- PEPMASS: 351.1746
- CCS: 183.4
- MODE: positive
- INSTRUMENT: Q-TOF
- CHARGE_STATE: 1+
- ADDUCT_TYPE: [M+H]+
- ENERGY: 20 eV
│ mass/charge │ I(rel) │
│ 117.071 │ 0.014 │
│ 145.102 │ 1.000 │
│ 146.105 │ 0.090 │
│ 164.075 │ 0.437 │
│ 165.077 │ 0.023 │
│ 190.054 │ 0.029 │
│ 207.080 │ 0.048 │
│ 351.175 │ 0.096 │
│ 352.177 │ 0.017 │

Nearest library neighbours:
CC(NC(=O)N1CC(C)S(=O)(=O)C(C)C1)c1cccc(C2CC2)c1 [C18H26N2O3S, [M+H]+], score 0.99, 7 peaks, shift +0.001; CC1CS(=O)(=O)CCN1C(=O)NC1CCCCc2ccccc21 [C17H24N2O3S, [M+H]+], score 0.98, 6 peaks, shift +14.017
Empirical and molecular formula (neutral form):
C18H26N2O3S
Q: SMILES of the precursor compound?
CC1C(C)S(=O)(=O)CCN1C(=O)NC1CCCCc2ccccc21
Molecule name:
2,3-dimethyl-1,1-dioxo-N-{6,7,8,9-tetrahydro-5H-benzo[7]annulen-5-yl}-1lambda6-thiomorpholine-4-carboxamide
